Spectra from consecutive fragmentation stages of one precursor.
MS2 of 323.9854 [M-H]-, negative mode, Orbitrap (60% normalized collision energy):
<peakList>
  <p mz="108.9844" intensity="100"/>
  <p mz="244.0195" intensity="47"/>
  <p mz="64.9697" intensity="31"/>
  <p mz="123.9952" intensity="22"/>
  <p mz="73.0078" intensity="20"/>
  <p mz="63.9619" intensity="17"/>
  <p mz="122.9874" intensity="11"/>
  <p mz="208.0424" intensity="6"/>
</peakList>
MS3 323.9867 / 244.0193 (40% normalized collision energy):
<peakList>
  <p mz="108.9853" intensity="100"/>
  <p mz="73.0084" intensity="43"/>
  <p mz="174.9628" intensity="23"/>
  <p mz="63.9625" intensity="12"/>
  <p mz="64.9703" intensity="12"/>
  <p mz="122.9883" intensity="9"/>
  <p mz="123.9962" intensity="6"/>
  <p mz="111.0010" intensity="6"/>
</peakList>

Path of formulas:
C11H12Cl2NO4S-, minus CHClO2 gives C10H11ClNO2S-
Which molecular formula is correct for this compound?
C11H13Cl2NO4S
Predicted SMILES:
O=S(=O)(NCC(C)C)c1cc(C(=O)O)c(Cl)cc1Cl
